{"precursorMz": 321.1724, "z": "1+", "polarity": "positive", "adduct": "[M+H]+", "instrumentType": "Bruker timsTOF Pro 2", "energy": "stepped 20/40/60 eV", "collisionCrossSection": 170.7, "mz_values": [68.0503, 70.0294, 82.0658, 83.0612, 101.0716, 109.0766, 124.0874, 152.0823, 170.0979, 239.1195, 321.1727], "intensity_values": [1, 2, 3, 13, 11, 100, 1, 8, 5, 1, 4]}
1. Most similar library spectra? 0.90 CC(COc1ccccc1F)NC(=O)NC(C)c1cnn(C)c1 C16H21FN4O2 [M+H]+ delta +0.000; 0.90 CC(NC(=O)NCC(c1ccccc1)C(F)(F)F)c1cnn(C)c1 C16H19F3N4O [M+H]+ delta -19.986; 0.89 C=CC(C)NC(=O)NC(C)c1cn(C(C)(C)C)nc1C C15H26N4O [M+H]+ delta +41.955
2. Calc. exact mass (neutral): 320.1649
3. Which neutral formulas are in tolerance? C8H23ClF2N8O (-0.1 ppm), C16H21FN4O2 (+0.8 ppm), C11H24N6O3S (+6.4 ppm); 29 CHNOPSFCl formulas within 10 ppm
4. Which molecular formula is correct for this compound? C16H21FN4O2
5. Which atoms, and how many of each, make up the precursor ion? C16H22FN4O2+
6. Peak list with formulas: 170.0979 C9H13FNO+, 152.0823 C7H10N3O+, 109.0766 C6H9N2+, 101.0716 C4H9N2O+, 83.0612 C4H7N2+
7. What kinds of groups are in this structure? urea, benzene ring, pyrazole, aryl fluoride
8. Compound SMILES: CC(CNC(=O)NC(C)c1cnn(C)c1)Oc1cccc(F)c1
